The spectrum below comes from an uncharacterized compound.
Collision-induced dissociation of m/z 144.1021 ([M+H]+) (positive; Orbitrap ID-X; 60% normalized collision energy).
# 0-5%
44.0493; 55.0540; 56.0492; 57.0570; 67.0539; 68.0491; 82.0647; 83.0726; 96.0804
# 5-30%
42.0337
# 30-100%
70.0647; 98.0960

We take [M+H]+, so the intact neutral weighs 144.1021 - 1.0073 = 143.0948 Da.
Unique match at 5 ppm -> C7H13NO2 (+1.4 ppm, RDBE = 2)
The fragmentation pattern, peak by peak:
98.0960 C6H12N+, loss of formic acid (or H2O + CO) (CH2O2)
96.0804 C6H10N+, loss of CH4O2
70.0647 C4H8N+, loss of C3H6O2 (methyl acetate or propionic acid)
68.0491 C4H6N+, loss of C3H8O2
55.0540 C4H7+, loss of C3H7NO2
42.0337 C2H4N+, loss of C5H10O2
Fragment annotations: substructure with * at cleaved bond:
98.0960 *C1CCCCN1C
96.0804 *C1CCCCN1C
70.0647 *CCCN(*)C
68.0491 *CCCN(*)C
Record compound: 1-Methylpiperidine-2-carboxylic acid [C7H13NO2] OC(=O)C1CCCCN1C
To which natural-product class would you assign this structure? Alkaloids; Ornithine alkaloids; Pyrrolidine alkaloids
